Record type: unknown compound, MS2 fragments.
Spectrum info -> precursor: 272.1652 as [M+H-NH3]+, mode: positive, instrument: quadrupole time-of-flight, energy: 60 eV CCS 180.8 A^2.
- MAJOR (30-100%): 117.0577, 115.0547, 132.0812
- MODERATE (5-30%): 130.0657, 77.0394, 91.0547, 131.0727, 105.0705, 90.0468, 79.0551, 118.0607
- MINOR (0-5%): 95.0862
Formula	C17H24N2O2
Smiles	NC1c2ccccc2CC1NC(=O)CCC1CCOCC1
